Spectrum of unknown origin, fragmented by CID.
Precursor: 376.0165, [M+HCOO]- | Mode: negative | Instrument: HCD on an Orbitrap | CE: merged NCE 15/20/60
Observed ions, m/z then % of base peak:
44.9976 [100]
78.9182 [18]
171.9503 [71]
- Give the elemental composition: C12H10BrN7
- Assigned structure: Brc1cnc(NCc2cn(-c3ccncc3)nn2)nc1
